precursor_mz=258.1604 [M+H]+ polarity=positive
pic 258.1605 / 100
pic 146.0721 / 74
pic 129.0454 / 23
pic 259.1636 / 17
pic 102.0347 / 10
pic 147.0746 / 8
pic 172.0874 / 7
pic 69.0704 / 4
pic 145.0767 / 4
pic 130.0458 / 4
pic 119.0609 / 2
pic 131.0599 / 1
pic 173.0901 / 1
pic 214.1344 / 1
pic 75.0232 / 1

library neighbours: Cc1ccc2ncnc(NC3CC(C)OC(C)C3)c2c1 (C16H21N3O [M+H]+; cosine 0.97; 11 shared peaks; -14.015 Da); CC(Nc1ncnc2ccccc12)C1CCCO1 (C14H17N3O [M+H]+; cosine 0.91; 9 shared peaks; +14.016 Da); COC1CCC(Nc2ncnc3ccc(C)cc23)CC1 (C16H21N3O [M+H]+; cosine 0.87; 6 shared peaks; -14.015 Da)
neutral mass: 257.1528
formula: C15H19N3O
groups: benzene ring; pyrimidine
name: N-(2,6-dimethyloxan-4-yl)quinazolin-4-amine
smiles: n1cnc2ccccc2c1NC1CC(C)OC(C)C1
instrument: Bruker timsTOF Pro 2
collision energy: 20/40/60 eV combined
ccs: 164.4
